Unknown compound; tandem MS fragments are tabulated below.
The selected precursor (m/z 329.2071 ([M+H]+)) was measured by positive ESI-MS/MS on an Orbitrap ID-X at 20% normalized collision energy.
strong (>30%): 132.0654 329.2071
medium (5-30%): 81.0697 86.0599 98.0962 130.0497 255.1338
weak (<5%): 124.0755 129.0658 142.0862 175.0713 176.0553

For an [M+H]+ ion, the uncharged species has mass 329.2071 - 1.0073 = 328.1998 Da.
Candidate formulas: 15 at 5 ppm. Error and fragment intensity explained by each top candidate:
C16H28N2O5 0.0 ppm, 100%
C10H29N6O4P +3.1 ppm, 80%
C9H25FN8O4 +4.7 ppm, 80%
Highest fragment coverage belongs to C16H28N2O5, which deviates by 0.0 ppm and has RDBE 4.
Explaining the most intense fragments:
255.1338 C12H19N2O4+, loss of C4H10O
132.0654 C5H10NO3+, loss of C11H19NO2
130.0497 C5H8NO3+, loss of C11H21NO2
98.0962 C6H12N+, loss of C10H17NO5
81.0697 C6H9+, loss of C10H20N2O5
Suggested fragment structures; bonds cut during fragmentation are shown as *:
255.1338 *C1CC(NC(=O)N2CCOC(C(=O)O)C2)C1(C)C
132.0654 *N1CCOC(C(=O)O)C1
130.0497 *N1CCOC(C(=O)O)C1
98.0962 *NC1CC(*)C1(C)C
Correct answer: CCCCOC1CC(NC(=O)N2CCOC(C(=O)O)C2)C1(C)C with formula C16H28N2O5
